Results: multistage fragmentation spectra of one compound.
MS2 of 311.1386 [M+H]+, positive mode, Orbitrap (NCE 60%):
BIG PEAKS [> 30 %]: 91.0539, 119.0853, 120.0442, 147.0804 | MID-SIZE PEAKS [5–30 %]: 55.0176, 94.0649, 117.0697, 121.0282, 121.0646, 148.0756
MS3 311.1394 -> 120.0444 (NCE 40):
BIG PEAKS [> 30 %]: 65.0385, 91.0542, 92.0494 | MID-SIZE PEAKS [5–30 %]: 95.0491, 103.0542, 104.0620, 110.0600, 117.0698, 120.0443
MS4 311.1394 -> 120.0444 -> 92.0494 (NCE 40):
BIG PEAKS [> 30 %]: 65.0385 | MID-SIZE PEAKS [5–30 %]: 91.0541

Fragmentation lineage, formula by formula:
C18H19N2O3+ -(C11H13NO2)-> C7H6NO+ -(CO)-> C6H6N+
{"formula": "C18H18N2O3", "smiles": "Cc1ccc2c(c1)CCC(C(=O)Nc1ccc(C(N)=O)cc1)O2", "name": "N-(4-carbamoylphenyl)-6-methyl-3,4-dihydro-2H-1-benzopyran-2-carboxamide"}
